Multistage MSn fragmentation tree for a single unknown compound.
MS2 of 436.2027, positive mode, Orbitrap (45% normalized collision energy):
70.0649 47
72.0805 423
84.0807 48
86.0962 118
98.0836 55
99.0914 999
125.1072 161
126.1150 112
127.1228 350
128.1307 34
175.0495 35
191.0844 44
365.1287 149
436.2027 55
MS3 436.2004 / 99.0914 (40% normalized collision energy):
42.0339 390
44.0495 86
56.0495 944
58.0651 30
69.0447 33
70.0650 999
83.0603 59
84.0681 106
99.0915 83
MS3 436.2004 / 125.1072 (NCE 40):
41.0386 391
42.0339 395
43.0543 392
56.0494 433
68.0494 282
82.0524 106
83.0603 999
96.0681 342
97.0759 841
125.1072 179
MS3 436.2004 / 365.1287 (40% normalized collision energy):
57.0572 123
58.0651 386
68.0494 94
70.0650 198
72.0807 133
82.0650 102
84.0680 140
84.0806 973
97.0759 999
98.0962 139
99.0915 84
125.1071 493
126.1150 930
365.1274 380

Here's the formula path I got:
C20H30N5O4S+, minus C15H19N3O4S gives C5H11N2+
C20H30N5O4S+, minus C13H17N3O4S gives C7H13N2+
C20H30N5O4S+, minus C4H9N gives C16H21N4O4S+
Ion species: [M+H]+
Write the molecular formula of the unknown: C20H29N5O4S
Annotated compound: 1-({2-METHYL-5-[4-(PYRROLIDINE-1-CARBONYL)-1H-PYRAZOL-5-YL]FURAN-3-YL}SULFONYL)-4-PROPYLPIPERAZINE
Suggested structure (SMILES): CCCN1CCN(S(=O)(=O)c2cc(-c3[nH]ncc3C(=O)N3CCCC3)oc2C)CC1
